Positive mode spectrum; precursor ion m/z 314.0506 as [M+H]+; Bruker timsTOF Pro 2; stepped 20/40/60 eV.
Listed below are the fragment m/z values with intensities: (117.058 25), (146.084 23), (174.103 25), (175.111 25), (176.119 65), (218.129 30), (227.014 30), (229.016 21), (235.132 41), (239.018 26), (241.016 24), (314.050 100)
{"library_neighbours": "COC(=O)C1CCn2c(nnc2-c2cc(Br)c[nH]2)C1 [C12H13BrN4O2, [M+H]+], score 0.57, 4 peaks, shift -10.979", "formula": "C12H16BrN3O2", "smiles": "CN(C)c1ncc(Br)c2c1CN(C(=O)CO)CC2"}
